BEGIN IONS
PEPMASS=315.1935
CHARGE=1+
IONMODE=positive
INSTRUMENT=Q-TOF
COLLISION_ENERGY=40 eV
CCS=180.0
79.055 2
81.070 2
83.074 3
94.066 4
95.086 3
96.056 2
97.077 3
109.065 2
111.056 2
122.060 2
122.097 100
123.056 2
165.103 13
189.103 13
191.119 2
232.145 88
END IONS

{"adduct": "[M+H]+", "fragments": "232.145 C13H18N3O+; 189.103 C11H13N2O+; 165.103 C9H13N2O+; 122.097 C8H12N+", "formula": "C16H22N6O", "rdbe": "9", "smiles": "Cn1nncc1CN1CC2CCCC2(c2nnc(C3CC3)o2)C1"}
